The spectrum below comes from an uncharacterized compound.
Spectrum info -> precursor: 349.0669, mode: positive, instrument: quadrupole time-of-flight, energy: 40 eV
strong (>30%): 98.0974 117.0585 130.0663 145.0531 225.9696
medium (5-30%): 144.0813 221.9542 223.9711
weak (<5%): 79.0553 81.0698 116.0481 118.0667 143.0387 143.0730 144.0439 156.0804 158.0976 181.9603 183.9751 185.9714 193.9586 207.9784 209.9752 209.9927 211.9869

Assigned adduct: [M+H]+. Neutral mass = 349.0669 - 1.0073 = 348.0596 Da.
Allowing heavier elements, C15H17BrN4O fits at +3.0 ppm (RDBE 9).
Can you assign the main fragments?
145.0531 C7H5N4+, loss of C8H13BrO
98.0974 C6H12N+, loss of C9H6BrN3O
What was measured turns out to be O=C(c1cn(-c2ccccc2Br)nn1)N1CCCCCC1, i.e. C15H17BrN4O.
